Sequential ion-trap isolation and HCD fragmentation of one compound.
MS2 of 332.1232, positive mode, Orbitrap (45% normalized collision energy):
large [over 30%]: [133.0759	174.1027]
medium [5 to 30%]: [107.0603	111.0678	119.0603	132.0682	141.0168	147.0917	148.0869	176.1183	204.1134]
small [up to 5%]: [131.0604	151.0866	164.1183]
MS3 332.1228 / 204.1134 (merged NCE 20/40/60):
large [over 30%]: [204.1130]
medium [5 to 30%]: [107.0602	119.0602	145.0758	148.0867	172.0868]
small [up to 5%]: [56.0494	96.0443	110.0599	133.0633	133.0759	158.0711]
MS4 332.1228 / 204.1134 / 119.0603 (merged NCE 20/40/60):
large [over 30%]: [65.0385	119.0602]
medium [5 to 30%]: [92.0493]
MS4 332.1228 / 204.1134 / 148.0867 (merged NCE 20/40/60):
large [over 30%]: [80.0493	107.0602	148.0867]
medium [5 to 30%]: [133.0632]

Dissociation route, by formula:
C17H19FN3OS+, minus C6H5FS gives C11H14N3O+, minus C4H7NO gives C7H7N2+
C17H19FN3OS+, minus C6H5FS gives C11H14N3O+, minus C3H4O gives C8H10N3+
Adduct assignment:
[M+H]+
Molecular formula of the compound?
C17H18FN3OS
Suggested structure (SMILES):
CN(C(=O)CSc1ccc(F)cc1)C1CN(c2ccccn2)C1
